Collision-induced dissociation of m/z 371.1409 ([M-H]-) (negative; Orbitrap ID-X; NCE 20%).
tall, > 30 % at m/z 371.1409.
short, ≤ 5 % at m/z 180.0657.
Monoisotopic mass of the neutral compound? 372.1485. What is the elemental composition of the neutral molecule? C20H21FN2O4. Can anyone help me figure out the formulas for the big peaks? 180.0657 C9H10NO3-. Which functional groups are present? amide; lactam; methoxy; benzene ring; aryl fluoride. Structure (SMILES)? c1cc(F)ccc1N1CC(CNC(=O)c2cc(OC)cc(OC)c2)CC1=O.
